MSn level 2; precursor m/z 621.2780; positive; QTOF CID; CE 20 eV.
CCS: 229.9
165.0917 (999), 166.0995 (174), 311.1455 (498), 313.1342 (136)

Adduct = [2M+H]+
Formula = C15H22N2O3S
Precursor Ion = C30H45N4O6S2+
Fragments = 165.0917 C10H13O2+
Rdbe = 6
Smiles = COc1cc(C)c(CN(C)C(=O)C2CSCN2)cc1OC
